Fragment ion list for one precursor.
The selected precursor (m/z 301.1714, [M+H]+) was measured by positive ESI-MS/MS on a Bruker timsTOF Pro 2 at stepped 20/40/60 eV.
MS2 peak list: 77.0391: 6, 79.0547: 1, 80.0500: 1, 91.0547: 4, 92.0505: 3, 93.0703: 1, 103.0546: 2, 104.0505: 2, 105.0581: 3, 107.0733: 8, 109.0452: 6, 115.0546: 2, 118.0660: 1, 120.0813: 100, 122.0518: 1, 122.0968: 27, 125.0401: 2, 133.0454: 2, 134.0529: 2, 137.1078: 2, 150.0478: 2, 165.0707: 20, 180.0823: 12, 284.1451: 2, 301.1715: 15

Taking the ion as [M+H]+, the neutral mass is 301.1714 - 1.0073 = 300.1641 Da.
formula_candidates=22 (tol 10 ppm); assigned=C18H21FN2O; error=+1.1 ppm; rdbe=9
The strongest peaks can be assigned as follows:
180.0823 C10H11FNO+, loss of C8H11N
165.0707 C10H10FO+, loss of C8H12N2
122.0968 C8H12N+, loss of C10H10FNO
120.0813 C8H10N+, loss of C10H12FNO
107.0733 C7H9N+, loss of C11H13FNO
So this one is N-[(4,6-dimethylpyridin-3-yl)methyl]-4-fluoro-5-methoxy-2,3-dihydro-1H-inden-1-amine, C18H21FN2O, with SMILES COc1ccc2c(c1F)CCC2NCc1cnc(C)cc1C.
Isomers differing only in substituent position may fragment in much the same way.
